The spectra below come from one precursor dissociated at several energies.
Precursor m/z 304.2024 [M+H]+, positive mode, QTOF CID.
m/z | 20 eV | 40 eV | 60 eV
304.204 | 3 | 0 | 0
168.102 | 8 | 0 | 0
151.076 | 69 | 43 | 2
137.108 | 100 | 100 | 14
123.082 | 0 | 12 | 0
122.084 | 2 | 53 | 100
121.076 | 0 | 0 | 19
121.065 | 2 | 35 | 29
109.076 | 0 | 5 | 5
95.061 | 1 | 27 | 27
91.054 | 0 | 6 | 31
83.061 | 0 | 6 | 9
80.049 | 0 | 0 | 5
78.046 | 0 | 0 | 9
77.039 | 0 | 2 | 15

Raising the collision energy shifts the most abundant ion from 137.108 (C8H13N2+) to 122.084 (C7H10N2+).
Question: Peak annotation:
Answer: 151.076 C9H11O2+, 137.108 C8H13N2+, 123.082 C8H11O+, 122.084 C7H10N2+, 121.076 C7H9N2+, 121.065 C8H9O+, 95.061 C5H7N2+, 91.054 C7H7+
Question: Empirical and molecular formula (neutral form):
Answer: C17H25N3O2
Question: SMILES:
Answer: COc1ccc(OC)c(CNCc2c[nH]nc2C(C)(C)C)c1
